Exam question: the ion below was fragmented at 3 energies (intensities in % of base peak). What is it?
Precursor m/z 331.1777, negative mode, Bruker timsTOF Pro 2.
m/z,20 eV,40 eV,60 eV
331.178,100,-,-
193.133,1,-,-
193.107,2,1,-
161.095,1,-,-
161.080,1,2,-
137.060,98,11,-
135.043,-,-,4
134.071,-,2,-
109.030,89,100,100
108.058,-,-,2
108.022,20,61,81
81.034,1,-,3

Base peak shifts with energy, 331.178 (C17H23N4O3-) first, then 109.030 (C6H5O2-) at the top of the ramp.
ADDUCT: [M-H]-
FORMULA: C17H24N4O3
SMILES: CCOc1ccccc1OCCN1CC(OC)C(c2c[nH]nn2)C1
NAME: 4-[(3S,4S)-1-[2-(2-ethoxyphenoxy)ethyl]-4-methoxypyrrolidin-3-yl]-1H-1,2,3-triazole
